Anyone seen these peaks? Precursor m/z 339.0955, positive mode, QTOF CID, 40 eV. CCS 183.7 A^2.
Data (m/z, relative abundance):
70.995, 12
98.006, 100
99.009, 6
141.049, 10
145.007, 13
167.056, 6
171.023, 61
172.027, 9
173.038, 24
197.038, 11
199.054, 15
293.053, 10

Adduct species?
[M+H]+
Calc. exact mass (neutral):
338.0871
Molecular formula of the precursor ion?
C14H19N4O2S2+
Annotate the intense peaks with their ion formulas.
199.054 C8H11N2O2S+; 197.038 C8H9N2O2S+; 98.006 C4H4NS+
Which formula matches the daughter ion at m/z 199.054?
C8H11N2O2S+
The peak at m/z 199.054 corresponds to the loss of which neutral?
C6H8N2S
Which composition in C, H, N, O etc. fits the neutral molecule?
C14H18N4O2S2
double_bond_equivalents:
8
Which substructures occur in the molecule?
ester; tertiary amine; aniline nitrogen; piperazine; thiazole
Tentative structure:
CCOC(=O)c1cnc(N2CCN(Cc3cscn3)CC2)s1
